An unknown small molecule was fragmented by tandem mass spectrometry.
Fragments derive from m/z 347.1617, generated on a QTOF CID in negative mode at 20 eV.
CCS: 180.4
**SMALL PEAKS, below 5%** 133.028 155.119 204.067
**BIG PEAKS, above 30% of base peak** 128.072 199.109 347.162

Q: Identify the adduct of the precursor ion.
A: [M-H]-
Q: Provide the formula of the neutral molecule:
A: C18H24N2O5
Q: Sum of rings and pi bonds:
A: 8
Q: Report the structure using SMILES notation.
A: COc1ccccc1CC(=O)N(C)CC(=O)N1CCC(C(=O)O)CC1
